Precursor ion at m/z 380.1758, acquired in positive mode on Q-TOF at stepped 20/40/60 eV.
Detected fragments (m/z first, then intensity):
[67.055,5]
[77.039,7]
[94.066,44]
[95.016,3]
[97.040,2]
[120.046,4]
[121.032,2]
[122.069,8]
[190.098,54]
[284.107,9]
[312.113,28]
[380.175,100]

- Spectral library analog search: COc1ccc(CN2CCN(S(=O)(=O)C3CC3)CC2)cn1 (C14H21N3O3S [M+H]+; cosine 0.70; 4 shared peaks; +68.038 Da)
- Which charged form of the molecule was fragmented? [M+H]+
- What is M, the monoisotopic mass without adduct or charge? 379.1678
- Possible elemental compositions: C13H28ClF2N3O5 (-0.1 ppm), C11H24F3N5O6 (+1.7 ppm), C17H25N5O3S (+1.9 ppm), C11H28Cl2FN7O2 (+5.2 ppm); 75 CHNOPSFCl formulas within 10 ppm
- Give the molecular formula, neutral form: C17H25N5O3S
- Compound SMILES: CCS(=O)(=O)CCc1noc(C2CCc3nnn(C4CCCC4)c3C2)n1
